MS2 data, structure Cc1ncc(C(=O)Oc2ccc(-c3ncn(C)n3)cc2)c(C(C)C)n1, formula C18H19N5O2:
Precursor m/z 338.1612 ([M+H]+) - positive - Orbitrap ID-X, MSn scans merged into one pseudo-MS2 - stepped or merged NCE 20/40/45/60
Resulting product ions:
338.1611, 100 = C18H20N5O2+; 163.0866, 55 = C9H11N2O+; 176.0819, 41 = C9H10N3O+; 121.0760, 25 = C7H9N2+; 94.0651, 22; 67.0542, 22 = C5H7+; 122.0600, 19; 145.0760, 15 = C9H9N2+; 135.0917, 10 = C8H11N2+; 108.0681, 8; 95.0491, 7 = C6H7O+; 158.0712, 6 = C9H8N3+; 118.0651, 6 = C8H8N+; 120.0444, 5; 140.0705, 5; 149.0710, 3 = C8H9N2O+; 69.0697, 3; 95.0729, 3; 147.0792, 3 = C8H9N3+; 80.0495, 3
